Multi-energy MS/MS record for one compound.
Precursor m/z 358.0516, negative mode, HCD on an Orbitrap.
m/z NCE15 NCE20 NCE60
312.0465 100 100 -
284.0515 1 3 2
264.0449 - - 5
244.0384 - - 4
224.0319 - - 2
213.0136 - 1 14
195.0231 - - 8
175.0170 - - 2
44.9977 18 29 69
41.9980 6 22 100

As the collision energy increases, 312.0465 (C12H8F6NO2-) gives way to 41.9980 (CNO-) as the dominant ion.
Ion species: [M+HCOO]-
Identify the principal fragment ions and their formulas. 312.0465 C12H8F6NO2-, 213.0136 C8H3F6-, 44.9977 CHO2-, 41.9980 CNO-
Elemental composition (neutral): C12H9F6NO2
Structure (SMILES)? CC1NC(=O)OC1c1cc(C(F)(F)F)cc(C(F)(F)F)c1
